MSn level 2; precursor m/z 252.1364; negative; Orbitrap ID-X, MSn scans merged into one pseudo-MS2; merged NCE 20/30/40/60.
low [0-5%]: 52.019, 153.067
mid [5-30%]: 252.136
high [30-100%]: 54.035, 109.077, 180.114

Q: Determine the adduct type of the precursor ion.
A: [M-H]-
Q: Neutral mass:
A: 253.1426
Q: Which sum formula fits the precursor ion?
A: C12H18N3O3-
Q: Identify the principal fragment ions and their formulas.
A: 180.114 C9H14N3O-, 109.077 C6H9N2-, 54.035 C3H4N-
Q: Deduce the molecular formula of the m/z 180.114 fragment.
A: C9H14N3O-
Q: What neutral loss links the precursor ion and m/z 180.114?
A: C3H4O2
Q: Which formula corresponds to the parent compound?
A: C12H19N3O3
Q: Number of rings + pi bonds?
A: 5
Q: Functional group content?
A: carboxylic acid, amide, pyrazole
Q: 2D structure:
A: CCc1cc(C(=O)N(CC)CCC(=O)O)n(C)n1
